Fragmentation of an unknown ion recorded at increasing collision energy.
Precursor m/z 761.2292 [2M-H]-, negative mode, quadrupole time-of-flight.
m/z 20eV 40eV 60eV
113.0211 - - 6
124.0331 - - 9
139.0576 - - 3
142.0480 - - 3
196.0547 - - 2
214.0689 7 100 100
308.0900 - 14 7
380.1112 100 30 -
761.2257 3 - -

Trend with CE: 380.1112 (C19H17F3NO4-) dominant early, 214.0689 (C10H10F2NO2-) dominant late.
Write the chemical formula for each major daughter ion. 380.1112 C19H17F3NO4-, 308.0900 C16H13F3NO2-, 214.0689 C10H10F2NO2-. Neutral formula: C19H18F3NO4. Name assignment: 3-{N-[(3,4-difluorophenyl)methyl]-2-(3-fluoro-4-methoxyphenyl)acetamido}propanoic acid. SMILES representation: COc1ccc(CC(=O)N(CCC(=O)O)Cc2ccc(F)c(F)c2)cc1F.
